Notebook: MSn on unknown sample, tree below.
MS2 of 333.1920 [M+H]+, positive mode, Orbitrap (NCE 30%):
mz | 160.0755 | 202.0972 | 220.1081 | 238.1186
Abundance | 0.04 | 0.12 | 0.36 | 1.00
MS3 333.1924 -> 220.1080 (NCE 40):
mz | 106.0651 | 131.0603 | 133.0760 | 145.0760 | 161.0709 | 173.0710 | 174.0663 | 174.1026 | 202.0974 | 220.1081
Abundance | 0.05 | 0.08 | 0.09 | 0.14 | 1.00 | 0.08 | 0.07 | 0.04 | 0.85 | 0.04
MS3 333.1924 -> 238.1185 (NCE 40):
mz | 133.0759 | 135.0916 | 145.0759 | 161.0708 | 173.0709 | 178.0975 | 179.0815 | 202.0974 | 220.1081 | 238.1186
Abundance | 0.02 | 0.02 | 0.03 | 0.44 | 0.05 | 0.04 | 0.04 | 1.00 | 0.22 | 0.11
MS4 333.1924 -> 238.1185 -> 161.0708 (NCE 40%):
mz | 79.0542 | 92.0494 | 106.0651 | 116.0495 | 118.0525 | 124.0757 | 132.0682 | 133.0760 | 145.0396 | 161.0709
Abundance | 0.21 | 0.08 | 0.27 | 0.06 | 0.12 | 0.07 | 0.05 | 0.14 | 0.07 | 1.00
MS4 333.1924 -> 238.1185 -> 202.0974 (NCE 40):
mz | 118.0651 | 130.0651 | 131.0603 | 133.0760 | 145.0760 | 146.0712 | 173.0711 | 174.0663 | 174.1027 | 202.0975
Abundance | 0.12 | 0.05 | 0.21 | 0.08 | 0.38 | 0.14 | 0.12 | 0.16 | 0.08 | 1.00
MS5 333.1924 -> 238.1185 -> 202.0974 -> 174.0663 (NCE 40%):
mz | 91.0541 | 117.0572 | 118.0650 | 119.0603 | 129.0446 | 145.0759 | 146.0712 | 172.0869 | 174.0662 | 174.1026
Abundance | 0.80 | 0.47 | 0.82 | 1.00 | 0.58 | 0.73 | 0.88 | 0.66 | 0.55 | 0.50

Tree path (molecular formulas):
C17H25N4O3+ -(C6H11NO)-> C11H14N3O2+
Question: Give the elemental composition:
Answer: C17H24N4O3
Question: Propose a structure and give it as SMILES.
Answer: CC(=O)NCC1CCn2ncc(C(=O)N3CCOCC34CC4)c2C1
